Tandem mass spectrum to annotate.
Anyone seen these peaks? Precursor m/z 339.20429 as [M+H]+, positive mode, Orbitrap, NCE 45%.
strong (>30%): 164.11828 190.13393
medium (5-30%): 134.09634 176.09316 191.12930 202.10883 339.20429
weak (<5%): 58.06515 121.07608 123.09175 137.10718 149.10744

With [M+H]+ as the ion type, we get M = 339.20429 - 1.0073 = 338.1970.
Mass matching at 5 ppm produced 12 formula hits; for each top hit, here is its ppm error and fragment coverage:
C19H25F3N2 +0.1 ppm, 9%
C17H22N8 +0.8 ppm, 100%
C14H23FN8O -2.6 ppm, 100%
C16H27ClN6 -4.6 ppm, 96%
C16H26N4O4 +4.8 ppm, 88%
Parsimony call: C17H22N8 (+0.8 ppm, RDBE 11) beats C14H23FN8O, which covers the fragments equally but needs more heteroatom kinds.
Major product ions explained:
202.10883 C10H12N5+, loss of C7H11N3
191.12930 C10H15N4+, loss of C7H8N4
190.13393 C11H16N3+, loss of C6H7N5
176.09316 C8H10N5+, loss of C9H13N3
164.11828 C9H14N3+, loss of C8H9N5
Note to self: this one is Cc1cc(N2CCN(c3nc(C)nc(C)c3C)CC2)n2ncnc2n1, C17H22N8.
